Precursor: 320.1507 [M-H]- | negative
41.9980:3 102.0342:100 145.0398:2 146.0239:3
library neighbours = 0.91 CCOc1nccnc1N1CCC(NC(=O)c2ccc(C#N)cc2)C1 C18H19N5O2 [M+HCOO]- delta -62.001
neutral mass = 321.1590
formula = C18H19N5O
groups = amide, nitrile, benzene ring, piperidine, pyrimidine
smiles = c1(C#N)ccc(C(=O)NCC2CCN(c3ncccn3)CC2)cc1
instrument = Orbitrap ID-X
collision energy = 45% (normalized)
